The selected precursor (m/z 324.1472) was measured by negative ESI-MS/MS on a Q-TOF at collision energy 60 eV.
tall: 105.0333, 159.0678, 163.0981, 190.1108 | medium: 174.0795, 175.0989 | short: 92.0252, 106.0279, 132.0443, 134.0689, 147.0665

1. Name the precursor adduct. [M-H]-
2. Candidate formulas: C14H20FN5O3 (-1.7 ppm), C17H19N5O2 (+1.9 ppm), C12H19F4N5O (+5.9 ppm); 30 CHNOPSFCl formulas within 10 ppm
3. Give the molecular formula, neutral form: C17H19N5O2
4. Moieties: carboxylic acid; benzene ring
5. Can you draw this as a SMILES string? CC(C)(C)c1nnc2ccc(NCc3ccc(C(=O)O)cc3)nn12
